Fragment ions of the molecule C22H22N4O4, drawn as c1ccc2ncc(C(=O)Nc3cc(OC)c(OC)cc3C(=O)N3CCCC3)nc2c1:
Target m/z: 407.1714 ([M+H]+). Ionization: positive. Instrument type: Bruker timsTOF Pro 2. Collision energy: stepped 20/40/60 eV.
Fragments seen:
+++ (> 30 %):
336.098
++ (5–30 %):
292.072 / 264.077 / 206.045 / 150.056 / 129.045 / 72.081
+ (≤ 5 %):
321.073 / 320.067 / 293.078 / 102.034
